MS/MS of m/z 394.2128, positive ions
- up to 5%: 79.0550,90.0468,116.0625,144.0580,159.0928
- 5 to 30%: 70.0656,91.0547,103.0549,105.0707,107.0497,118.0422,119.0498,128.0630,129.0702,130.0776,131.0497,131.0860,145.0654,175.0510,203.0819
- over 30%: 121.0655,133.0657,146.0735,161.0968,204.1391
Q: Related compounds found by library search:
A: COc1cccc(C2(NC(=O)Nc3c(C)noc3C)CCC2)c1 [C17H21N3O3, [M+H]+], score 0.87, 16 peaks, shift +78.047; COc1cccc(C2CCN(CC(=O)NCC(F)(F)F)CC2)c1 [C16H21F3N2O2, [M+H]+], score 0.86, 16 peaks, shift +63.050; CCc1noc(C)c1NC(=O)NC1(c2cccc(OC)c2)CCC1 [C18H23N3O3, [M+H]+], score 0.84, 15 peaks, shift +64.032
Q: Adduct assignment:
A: [M+H]+
Q: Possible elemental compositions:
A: C23H27N3O3 (+0.7 ppm), C18H30F3N3OS (-1.6 ppm), C18H36ClN3S2 (+4.1 ppm); 62 CHNOPSFCl formulas within 10 ppm
Q: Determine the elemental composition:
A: C23H27N3O3
Q: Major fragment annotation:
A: 204.1391 C13H18NO+, 161.0968 C11H13O+, 146.0735 C8H8N3+, 133.0657 C9H9O+, 129.0702 C10H9+, 121.0655 C8H9O+, 91.0547 C7H7+, 70.0656 C4H8N+
Q: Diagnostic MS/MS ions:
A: 91.0547 = benzyl/tropylium
Q: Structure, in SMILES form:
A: CCn1c(CN2CCC(c3cccc(OC)c3)CC2)nc2cc(C(=O)O)ccc21
Q: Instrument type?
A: Bruker timsTOF Pro 2
Q: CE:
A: 60 eV
Q: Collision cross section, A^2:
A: 206.7
